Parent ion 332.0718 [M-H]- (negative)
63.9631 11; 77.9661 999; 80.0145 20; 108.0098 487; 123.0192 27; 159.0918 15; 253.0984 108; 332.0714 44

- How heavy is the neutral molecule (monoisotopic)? 333.0783
- Which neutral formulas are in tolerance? C16H11N7S (-1.8 ppm), C15H15N3O4S (+2.3 ppm), C13H17F2N3OS2 (+2.9 ppm), C11H19F3NO3PS (+4.6 ppm), C14H18Cl2FN3O (-6.1 ppm); 77 CHNOPSFCl formulas within 10 ppm
- Which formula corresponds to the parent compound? C15H15N3O4S
- Annotate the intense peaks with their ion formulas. 253.0984 C15H13N2O2-; 77.9661 NO2S-
- Which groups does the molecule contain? sulfonamide, benzene ring, furan
- Top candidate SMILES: c1cccc(CCCc2noc(-c3coc(S(N)(=O)=O)c3)n2)c1
- Which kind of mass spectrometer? Bruker timsTOF Pro 2
- Collision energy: 40 eV
- Collision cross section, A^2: 189.7
